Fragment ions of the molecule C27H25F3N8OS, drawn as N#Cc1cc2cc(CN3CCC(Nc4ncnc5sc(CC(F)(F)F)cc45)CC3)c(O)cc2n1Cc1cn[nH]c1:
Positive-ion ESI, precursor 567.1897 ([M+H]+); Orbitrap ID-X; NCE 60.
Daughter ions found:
mz|Relative intensity|label
171.056|100|C10H7N2O+
84.081|22|C5H10N+
234.031|20|C8H7F3N3S+
81.045|8|C4H5N2+
56.050|6|C3H6N+
55.054|3|C4H7+
143.061|3|C9H7N2+
